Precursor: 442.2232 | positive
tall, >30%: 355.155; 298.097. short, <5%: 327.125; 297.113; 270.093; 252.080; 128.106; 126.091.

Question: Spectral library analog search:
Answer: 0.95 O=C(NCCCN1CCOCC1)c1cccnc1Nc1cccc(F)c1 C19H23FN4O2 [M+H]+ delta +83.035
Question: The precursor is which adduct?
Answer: [M+H]+
Question: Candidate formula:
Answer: C26H27N5O2
Question: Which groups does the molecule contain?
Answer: amide, tertiary amine, benzene ring, pyridine, morpholine, pyrazole
Question: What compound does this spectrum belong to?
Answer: N-[3-(MORPHOLIN-4-YL)PROPYL]-3,6-DIPHENYL-2H-PYRAZOLO[3,4-B]PYRIDINE-4-CARBOXAMIDE
Question: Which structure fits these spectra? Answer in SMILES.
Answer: O=C(NCCCN1CCOCC1)c1cc(-c2ccccc2)nc2n[nH]c(-c3ccccc3)c12
Question: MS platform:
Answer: Orbitrap ID-X
Question: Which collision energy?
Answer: NCE 45%
